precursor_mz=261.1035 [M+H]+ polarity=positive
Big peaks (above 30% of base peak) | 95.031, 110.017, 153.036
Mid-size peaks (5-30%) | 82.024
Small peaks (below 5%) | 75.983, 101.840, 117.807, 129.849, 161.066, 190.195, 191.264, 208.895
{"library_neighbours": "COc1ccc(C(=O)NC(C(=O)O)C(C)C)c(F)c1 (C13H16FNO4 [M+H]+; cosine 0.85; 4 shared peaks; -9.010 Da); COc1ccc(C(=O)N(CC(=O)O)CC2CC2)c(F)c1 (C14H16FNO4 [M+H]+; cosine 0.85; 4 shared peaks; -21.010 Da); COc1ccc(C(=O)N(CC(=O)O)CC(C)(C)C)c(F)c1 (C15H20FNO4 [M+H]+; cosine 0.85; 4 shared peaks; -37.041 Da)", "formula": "C14H13FN2O2", "fragments": "153.036 C8H6FO2+; 110.017 C6H3FO+; 95.031 C6H4F+", "smiles": "COc1ccc(C(=O)NCc2ccccn2)c(F)c1", "instrument": "Bruker timsTOF Pro 2", "collision_energy": "60 eV", "ccs": "151.7"}
